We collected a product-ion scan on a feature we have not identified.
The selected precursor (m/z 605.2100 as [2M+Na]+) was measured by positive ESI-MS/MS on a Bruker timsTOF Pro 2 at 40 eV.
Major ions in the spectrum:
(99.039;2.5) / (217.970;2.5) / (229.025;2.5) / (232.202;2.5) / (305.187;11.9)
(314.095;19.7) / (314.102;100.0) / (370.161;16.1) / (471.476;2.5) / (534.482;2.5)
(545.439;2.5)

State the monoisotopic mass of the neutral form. 291.1107. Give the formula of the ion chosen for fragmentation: C30H34N2NaO10+. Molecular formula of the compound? C15H17NO5. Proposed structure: C1CC(NC(=O)c2ccc3c(c2)OCO3)CCC1C(=O)O.
